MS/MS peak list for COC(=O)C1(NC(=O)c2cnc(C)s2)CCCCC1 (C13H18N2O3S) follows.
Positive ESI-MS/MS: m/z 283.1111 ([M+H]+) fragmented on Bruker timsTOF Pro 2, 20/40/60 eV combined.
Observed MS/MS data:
High (above 30% of base peak) | 223.090 [C11H15N2OS+] / 283.112 [C13H19N2O3S+] / 100.022 [C4H6NS+]
Mid (5-30%) | 126.001 [C5H4NOS+] / 98.006 [C4H4NS+] / 81.070 [C6H9+]
Low (below 5%) | 149.084 / 102.017 / 182.064 / 143.028 [C5H7N2OS+] / 79.054 [C6H7+]
